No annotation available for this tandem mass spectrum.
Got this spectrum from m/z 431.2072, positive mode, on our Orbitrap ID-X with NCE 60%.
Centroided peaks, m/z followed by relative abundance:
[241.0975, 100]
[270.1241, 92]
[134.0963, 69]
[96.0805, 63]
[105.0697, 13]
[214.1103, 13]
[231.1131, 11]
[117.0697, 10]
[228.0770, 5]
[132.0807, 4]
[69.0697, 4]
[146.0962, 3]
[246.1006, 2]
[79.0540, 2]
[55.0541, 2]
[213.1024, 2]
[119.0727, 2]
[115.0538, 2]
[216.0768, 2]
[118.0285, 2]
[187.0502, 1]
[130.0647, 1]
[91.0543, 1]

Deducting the [M+H]+ adduct from the precursor gives 431.2072 - 1.0073 = 430.1999 Da.
69 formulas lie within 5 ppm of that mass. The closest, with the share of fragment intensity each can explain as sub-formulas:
C20H27ClN8O +0.7 ppm, 99%
C19H27N8O2P +1.1 ppm, 99%
C25H26N4O3 -1.3 ppm, 100%
C16H28FN8O3P -1.6 ppm, 100%
C17H28ClFN8O2 -2.0 ppm, 100%
Fragment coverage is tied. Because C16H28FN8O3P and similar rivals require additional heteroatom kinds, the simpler C25H26N4O3 is chosen (-1.3 ppm; RDBE 15).
Formulas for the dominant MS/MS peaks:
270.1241 C15H16N3O2+, loss of C10H11NO
241.0975 C14H13N2O2+, loss of C11H14N2O
228.0770 C12H10N3O2+, loss of C13H17NO
214.1103 C13H14N2O+, loss of C12H13N2O2
134.0963 C9H12N+, loss of C16H15N3O3
132.0807 C9H10N+, loss of C16H17N3O3
117.0697 C9H9+, loss of C16H18N4O3
105.0697 C8H9+, loss of C17H18N4O3
69.0697 C5H9+, loss of C20H18N4O3
Formula C25H26N4O3 - structure O=C(NCC(=O)N1CCc2ccccc2C1)c1ccc2c(=O)n3c(nc2c1)CCCCC3.
